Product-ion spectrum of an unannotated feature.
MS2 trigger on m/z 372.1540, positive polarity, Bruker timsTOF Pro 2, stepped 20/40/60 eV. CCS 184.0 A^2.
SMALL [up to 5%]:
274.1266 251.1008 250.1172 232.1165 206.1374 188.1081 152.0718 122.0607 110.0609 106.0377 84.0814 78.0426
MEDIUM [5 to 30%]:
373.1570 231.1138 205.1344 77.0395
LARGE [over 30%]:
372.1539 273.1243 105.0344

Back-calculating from [M+H]+, 372.1540 - 1.0073 yields a neutral mass of 371.1467 Da.
79 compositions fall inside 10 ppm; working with C17H20F3N3O3 (+2.8 ppm; RDBE 8).
Sub-formulas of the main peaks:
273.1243 C15H17N2O3+, loss of C2H4F3N
251.1008 C10H14F3N2O2+, loss of C7H7NO
250.1172 C10H15F3N3O+, loss of C7H6O2
84.0814 C5H10N+, loss of C12H11F3N2O3; tetrahydropyridinium (piperidine type)
Fragmentation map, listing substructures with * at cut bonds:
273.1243 *C(=O)CC(=O)N1CCC(NC(=O)c2ccccc2)CC1
251.1008 *C1CCN(C(=O)CC(=O)NCC(F)(F)F)CC1
84.0814 *C1CCN(*)CC1
Annotation: O=C(CC(=O)N1CCC(NC(=O)c2ccccc2)CC1)NCC(F)(F)F, C17H20F3N3O3
